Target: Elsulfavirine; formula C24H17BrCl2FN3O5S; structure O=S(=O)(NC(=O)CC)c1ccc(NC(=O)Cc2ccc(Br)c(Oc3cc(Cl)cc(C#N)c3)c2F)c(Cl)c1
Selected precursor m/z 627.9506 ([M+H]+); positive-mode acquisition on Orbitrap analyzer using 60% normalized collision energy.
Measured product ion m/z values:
> 30 %: [142.0050]
5–30 %: [57.0332, 90.0333, 126.0102, 224.0506]
